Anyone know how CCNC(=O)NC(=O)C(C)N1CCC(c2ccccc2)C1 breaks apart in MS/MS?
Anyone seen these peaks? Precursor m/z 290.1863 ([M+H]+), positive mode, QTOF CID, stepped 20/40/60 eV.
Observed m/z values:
* 91.054 | 405 C7H7+
* 99.056 | 74 C4H7N2O+
* 103.055 | 30 C8H7+
* 105.071 | 21 C8H9+
* 115.054 | 35 C9H7+
* 116.062 | 86 C9H8+
* 129.070 | 83 C10H9+
* 131.086 | 473 C10H11+
* 174.128 | 999 C12H16N+
* 219.150 | 153 C13H19N2O+
* 245.129 | 852 C14H17N2O2+
* 290.187 | 33 C16H24N3O2+
Ion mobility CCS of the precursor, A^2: 173.7
